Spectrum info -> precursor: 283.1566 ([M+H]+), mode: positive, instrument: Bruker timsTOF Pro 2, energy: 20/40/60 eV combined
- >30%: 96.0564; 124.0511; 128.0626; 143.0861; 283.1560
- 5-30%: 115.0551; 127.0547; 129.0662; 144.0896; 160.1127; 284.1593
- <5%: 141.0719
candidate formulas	C15H23ClN2O (-2.0 ppm), C12H26O5S (-2.7 ppm), C16H18N4O (+4.5 ppm), C11H24FN2O3P (-5.4 ppm), C12H24ClFN2O2 (-6.1 ppm); 20 CHNOPSFCl formulas within 10 ppm
formula	C16H18N4O
precursor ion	C16H19N4O+
groups	amide; benzene ring; piperidine
smiles	O=C(CCc1nnc[nH]1)N1CC2CCC1c1ccccc12
